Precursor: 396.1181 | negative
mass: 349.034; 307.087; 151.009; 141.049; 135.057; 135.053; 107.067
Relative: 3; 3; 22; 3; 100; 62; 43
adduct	[M-H]-
formula	C18H18F3N3O4
smiles	FC(F)(F)Oc1ccc(C(C)NC(=O)Cn2cnc3c(c2=O)COCC3)cc1
instrument	Bruker timsTOF Pro 2
collision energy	60 eV
ccs	205.3
